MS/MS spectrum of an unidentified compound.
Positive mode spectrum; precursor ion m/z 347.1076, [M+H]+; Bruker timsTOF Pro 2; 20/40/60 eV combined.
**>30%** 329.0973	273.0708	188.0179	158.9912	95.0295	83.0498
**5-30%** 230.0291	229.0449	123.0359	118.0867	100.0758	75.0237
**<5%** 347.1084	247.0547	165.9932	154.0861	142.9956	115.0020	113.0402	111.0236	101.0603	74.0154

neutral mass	346.0999
precursor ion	C14H20FN2O5S+
fragments	329.0973 C14H18FN2O4S+; 273.0708 C11H14FN2O3S+; 188.0179 C7H7FNO2S+; 158.9912 C6H4FO2S+; 95.0295 C6H4F+
formula	C14H19FN2O5S
smiles	c1cc(S(=O)(=O)NCCC(=O)NC(C)C(C)C(=O)O)ccc1F
